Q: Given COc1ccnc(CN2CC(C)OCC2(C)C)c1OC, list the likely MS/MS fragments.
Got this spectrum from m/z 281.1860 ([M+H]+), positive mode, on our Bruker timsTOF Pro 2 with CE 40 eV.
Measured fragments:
s (over 30%):
92.0500 152.0713
m (5 to 30%):
122.0607 140.0712 142.1233 153.0687 209.1290
w (up to 5%):
94.0657 137.0478 138.0555 179.0822 281.1867
